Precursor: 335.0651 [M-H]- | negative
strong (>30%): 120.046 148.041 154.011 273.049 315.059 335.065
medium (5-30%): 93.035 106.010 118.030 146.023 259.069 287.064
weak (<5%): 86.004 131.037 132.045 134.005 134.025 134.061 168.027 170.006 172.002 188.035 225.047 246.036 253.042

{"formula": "C16H11F3N2O3", "groups": "amide; lactam; benzene ring; aryl fluoride", "smiles": "O=C(CN1C(=O)COc2ccccc21)Nc1ccc(F)c(F)c1F", "name": "2-(3-oxo-3,4-dihydro-2H-1,4-benzoxazin-4-yl)-N-(2,3,4-trifluorophenyl)acetamide", "instrument": "Bruker timsTOF Pro 2", "collision_energy": "20/40/60 eV combined", "ccs": "170.2"}
